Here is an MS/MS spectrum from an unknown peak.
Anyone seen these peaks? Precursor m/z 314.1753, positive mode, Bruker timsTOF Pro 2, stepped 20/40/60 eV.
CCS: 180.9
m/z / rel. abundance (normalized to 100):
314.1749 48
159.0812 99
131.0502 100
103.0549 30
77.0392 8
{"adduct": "[M+H]+", "formula": "C19H23NO3", "smiles": "O=C(O)C1CN(C(=O)c2ccc(C3CCC3)cc2)CC1C1CC1", "name": "(3R,4R)-1-(4-cyclobutylbenzoyl)-4-cyclopropylpyrrolidine-3-carboxylic acid"}
